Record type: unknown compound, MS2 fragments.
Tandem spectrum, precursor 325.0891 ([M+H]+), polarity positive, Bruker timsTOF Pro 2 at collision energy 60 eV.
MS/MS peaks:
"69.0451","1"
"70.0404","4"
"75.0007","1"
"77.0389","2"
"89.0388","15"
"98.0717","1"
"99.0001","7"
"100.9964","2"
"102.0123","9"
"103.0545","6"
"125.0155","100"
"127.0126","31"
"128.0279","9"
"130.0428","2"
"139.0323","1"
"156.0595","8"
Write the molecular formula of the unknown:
C14H17ClN4OS
Write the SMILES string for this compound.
CCn1cnnc1SC(C)C(=O)NCc1ccc(Cl)cc1
Common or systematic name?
N-[(4-chlorophenyl)methyl]-2-[(4-ethyl-4H-1,2,4-triazol-3-yl)sulfanyl]propanamide
